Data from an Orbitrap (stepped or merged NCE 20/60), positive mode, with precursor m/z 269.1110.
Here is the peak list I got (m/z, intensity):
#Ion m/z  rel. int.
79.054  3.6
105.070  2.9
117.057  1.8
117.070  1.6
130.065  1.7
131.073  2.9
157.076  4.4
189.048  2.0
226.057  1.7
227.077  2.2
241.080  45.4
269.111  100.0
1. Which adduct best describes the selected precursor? [M+H-H2O]+
2. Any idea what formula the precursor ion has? C16H17N2S+
3. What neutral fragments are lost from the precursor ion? C2H4 (ethylene) to 241.080
4. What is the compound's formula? C16H18N2OS
5. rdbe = 9
6. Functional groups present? ketone, benzene ring, thiazole
7. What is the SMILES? Cc1ccc(C(=O)Cn2c3c(sc2=N)CCCC3)cc1
8. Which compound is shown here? pifithrin
